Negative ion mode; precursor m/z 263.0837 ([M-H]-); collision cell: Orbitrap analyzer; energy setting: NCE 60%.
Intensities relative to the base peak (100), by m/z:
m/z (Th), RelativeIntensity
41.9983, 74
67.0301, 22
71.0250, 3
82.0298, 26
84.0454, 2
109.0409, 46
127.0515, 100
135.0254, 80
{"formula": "C13H13FN2O3", "smiles": "O=C1CCC(NC(=O)Cc2ccc(F)cc2)C(=O)N1"}
